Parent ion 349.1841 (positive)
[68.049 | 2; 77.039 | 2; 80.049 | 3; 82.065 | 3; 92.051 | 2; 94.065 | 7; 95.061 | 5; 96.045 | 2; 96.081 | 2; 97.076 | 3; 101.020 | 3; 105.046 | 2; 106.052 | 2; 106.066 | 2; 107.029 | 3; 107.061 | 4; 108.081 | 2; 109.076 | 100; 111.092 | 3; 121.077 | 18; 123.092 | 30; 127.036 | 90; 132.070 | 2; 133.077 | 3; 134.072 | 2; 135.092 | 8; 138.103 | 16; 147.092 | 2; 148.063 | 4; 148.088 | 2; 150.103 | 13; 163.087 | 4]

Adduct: [M+H]+
Neutral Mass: 348.1762
Formula: C18H22F2N4O
Rdbe: 9
Smiles: Cc1c(C2CNCC2C(=O)N(C)Cc2ccc(F)cc2F)cnn1C
Instrument: Bruker timsTOF Pro 2
Collision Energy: 60 eV
Ccs: 181.0
